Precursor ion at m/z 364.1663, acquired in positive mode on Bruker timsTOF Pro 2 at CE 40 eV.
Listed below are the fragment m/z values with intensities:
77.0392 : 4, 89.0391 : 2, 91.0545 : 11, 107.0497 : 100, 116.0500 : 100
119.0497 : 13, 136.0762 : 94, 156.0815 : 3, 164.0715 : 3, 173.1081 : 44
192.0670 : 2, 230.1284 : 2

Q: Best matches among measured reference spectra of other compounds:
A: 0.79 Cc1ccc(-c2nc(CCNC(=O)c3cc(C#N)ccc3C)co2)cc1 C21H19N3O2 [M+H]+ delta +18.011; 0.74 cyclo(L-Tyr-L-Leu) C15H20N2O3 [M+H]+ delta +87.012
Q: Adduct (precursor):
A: [M+H]+
Q: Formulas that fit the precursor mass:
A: C16H24F3N3OS (-0.5 ppm), C21H21N3O3 (+2.0 ppm), C18H25ClF3NO (+3.7 ppm), C14H28ClF2NO5 (-9.3 ppm), C17H17N9O (+9.4 ppm); 71 CHNOPSFCl formulas within 10 ppm
Q: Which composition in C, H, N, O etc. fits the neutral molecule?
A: C21H21N3O3
Q: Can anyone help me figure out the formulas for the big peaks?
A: 136.0762 C8H10NO+, 116.0500 C8H6N+, 107.0497 C7H7O+
Q: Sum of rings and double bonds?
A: 13
Q: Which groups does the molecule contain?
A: amide, phenol, nitrile, benzene ring
Q: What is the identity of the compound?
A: N-[(4-cyanophenyl)methyl]-N-cyclopropyl-2-[2-(4-hydroxyphenyl)acetamido]acetamide
Q: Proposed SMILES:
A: N#Cc1ccc(CN(C(=O)CNC(=O)Cc2ccc(O)cc2)C2CC2)cc1
